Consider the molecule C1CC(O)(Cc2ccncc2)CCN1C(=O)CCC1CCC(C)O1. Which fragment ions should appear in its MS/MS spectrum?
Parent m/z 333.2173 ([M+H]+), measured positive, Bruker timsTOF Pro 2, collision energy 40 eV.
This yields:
81.0704 21
94.0657 83
95.0861 27
123.0811 16
146.0972 58
158.0976 8
175.1240 100
CCS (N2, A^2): 185.4
